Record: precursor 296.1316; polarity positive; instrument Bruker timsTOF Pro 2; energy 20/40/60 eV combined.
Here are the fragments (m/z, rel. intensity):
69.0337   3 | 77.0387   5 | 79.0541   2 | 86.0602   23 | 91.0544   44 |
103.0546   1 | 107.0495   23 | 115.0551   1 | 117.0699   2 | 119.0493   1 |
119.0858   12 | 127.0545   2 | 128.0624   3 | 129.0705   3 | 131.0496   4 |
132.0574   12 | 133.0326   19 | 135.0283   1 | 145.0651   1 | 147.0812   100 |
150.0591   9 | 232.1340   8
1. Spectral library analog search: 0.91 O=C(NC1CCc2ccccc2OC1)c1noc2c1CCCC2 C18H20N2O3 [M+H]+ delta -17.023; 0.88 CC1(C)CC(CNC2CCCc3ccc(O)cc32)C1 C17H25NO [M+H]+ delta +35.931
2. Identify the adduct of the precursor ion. [M+H]+
3. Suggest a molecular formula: C15H21NO3S
4. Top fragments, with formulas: 150.0591 C5H12NO2S+, 147.0812 C10H11O+, 133.0326 C5H9O2S+, 132.0574 C9H8O+, 119.0858 C9H11+, 107.0495 C7H7O+, 91.0544 C7H7+, 86.0602 C4H8NO+
5. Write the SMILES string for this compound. CC(CS(C)=O)C(=O)NC1CCCOc2ccccc21
